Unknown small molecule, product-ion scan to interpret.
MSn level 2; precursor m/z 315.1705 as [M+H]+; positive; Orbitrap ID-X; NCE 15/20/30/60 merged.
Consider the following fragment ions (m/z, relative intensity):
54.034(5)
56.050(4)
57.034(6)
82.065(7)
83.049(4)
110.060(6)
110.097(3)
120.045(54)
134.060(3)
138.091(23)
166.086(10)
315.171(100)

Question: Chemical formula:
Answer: C18H22N2O3
Question: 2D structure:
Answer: CCc1noc(CC)c1CC(=O)N1c2ccccc2OCC1C
